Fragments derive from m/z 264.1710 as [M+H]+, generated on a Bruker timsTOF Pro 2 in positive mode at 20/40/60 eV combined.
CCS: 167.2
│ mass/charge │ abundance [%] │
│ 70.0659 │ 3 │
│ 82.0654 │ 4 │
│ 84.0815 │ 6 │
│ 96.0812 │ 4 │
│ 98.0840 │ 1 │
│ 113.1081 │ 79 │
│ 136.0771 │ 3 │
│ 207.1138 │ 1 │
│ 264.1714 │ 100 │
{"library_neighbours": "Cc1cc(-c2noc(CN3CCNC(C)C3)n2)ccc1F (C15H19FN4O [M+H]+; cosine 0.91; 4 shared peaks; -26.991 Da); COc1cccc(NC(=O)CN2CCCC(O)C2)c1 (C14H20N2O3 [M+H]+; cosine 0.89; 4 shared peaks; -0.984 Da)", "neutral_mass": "263.1634", "candidate_formulas": "C7H21N9S (-1.3 ppm), C14H21N3O2 (+1.3 ppm), C13H26ClNO2 (-5.6 ppm), C7H18FN9O (+7.2 ppm); 7 CHNOPSFCl formulas within 10 ppm", "formula": "C14H21N3O2", "precursor_ion": "C14H22N3O2+", "groups": "amide, methoxy, secondary amine, tertiary amine, benzene ring", "smiles": "COc1cccc(NC(=O)CN2CCCNCC2)c1"}
